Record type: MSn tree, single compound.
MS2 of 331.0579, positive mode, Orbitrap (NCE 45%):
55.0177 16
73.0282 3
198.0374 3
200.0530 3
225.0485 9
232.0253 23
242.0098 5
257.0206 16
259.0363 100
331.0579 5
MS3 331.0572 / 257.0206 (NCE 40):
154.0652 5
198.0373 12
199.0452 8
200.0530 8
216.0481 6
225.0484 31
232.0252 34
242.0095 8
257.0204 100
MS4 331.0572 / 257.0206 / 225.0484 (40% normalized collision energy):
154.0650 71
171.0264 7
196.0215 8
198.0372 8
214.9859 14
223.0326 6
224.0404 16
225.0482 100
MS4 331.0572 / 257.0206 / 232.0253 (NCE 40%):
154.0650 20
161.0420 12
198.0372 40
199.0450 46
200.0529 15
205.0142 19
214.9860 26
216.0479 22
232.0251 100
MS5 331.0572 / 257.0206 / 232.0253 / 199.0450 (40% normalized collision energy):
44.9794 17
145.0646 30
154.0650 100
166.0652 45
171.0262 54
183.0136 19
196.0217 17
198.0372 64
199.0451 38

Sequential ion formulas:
C16H15N2O2S2+, minus C3H6O2 gives C13H9N2S2+, minus S gives C13H9N2S+
Question: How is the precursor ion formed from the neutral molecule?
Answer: [M+H]+
Question: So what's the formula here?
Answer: C16H14N2O2S2
Question: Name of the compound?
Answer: TTP 22
Question: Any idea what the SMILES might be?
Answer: O=C(O)CCSc1ncnc2scc(-c3ccc(C)cc3)c12
